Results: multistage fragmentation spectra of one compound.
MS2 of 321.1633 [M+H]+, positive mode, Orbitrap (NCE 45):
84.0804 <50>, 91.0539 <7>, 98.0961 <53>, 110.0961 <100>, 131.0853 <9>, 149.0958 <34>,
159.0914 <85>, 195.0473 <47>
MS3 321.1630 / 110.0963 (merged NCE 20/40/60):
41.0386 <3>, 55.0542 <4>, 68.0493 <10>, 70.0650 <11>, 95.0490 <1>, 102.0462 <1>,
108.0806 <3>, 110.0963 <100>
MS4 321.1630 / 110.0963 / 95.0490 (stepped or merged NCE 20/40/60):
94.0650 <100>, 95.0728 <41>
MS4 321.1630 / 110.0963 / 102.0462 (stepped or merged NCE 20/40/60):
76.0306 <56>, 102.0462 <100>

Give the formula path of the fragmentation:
C17H25N2O2S+, minus C10H13NO2S gives C7H12N+
Assigned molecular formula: C17H24N2O2S. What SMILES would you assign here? C1CCCN1C1CN(S(=O)(=O)c2ccc3c(c2)CCCC3)C1.
